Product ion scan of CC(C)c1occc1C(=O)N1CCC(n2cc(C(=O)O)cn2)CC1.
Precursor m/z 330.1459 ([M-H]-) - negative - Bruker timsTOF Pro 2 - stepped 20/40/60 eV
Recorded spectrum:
m/z (Th)  Rel. Int.
67.031  13
107.050  5
109.066  4
135.045  7
136.053  2
152.071  3
190.124  3
218.119  9
256.146  6
258.161  7
271.133  2
286.156  100
330.147  82
Ion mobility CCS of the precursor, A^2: 196.7
